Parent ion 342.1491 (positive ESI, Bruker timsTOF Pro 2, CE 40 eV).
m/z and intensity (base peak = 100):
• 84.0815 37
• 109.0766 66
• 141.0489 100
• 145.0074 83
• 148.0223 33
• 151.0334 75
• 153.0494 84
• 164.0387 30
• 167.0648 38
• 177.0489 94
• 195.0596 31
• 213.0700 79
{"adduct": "[M+H]+", "precursor_ion": "C15H24N3O4S+", "fragments": "213.0700 C9H13N2O2S+, 177.0489 C9H9N2S+, 167.0648 C8H11N2S+, 153.0494 C7H9N2S+, 151.0334 C7H7N2S+, 145.0074 C4H5N2O2S+, 141.0489 C6H9N2S+, 109.0766 C6H9N2+", "formula": "C15H23N3O4S", "rdbe": "6", "smiles": "Cn1cc(S(=O)(=O)N2CCCC(C(=O)O)C2)c(C2CCCC2)n1"}
